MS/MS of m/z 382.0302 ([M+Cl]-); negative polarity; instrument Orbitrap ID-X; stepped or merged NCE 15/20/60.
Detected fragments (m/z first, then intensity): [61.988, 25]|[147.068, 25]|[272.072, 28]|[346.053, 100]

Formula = C15H14ClN5OS
Smiles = Cc1cc(C)n2nc(SCC(=O)Nc3ccc(Cl)cc3)nc2n1
